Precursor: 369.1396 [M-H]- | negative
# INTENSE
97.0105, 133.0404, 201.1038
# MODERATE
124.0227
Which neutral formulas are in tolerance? C19H22N4O2S (+1.4 ppm), C18H27Cl2F3 (+7.3 ppm), C16H26N4O2S2 (-7.7 ppm); 91 CHNOPSFCl formulas within 10 ppm
Candidate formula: C19H22N4O2S
Groups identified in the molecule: amide; aniline nitrogen; benzene ring; piperidine; thiazole
In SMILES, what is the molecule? c1ccc(N2CCC(C(N)=O)CC2)c(NC(=O)c2scnc2C2CC2)c1
Instrument: Bruker timsTOF Pro 2
Which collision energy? 40 eV
CCS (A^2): 211.8
